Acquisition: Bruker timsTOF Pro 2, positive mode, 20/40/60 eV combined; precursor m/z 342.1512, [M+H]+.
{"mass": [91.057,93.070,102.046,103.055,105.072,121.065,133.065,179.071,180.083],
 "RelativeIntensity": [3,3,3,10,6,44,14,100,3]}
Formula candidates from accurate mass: C17H21F2NO4 (+0.2 ppm), C15H26F3NS2 (-5.7 ppm), C15H29ClFNS2 (+7.4 ppm); 49 CHNOPSFCl formulas within 10 ppm. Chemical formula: C17H21F2NO4. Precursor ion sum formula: C17H22F2NO4+. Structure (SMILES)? CC(NC(=O)C1CCC(F)(F)CC1)c1ccc(OCC(=O)O)cc1. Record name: 2-(4-{1-[(4,4-difluorocyclohexyl)formamido]ethyl}phenoxy)acetic acid.
